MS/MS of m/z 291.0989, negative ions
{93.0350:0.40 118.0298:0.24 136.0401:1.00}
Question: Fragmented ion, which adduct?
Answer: [M-H]-
Question: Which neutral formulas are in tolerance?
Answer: C14H16N2O5 (+0.9 ppm), C8H17N6O4P (+4.4 ppm), C17H15F3O (-4.5 ppm), C18H16N2S (+9.4 ppm); 37 CHNOPSFCl formulas within 10 ppm
Question: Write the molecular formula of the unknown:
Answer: C14H16N2O5
Question: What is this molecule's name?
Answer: 1-[2-(4-carbamoylphenoxy)acetyl]pyrrolidine-2-carboxylic acid
Question: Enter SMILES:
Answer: C(=O)(COc1ccc(C(N)=O)cc1)N1CCCC1C(=O)O
Question: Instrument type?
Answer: Bruker timsTOF Pro 2
Question: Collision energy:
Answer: stepped 20/40/60 eV
Question: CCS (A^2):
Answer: 171.5
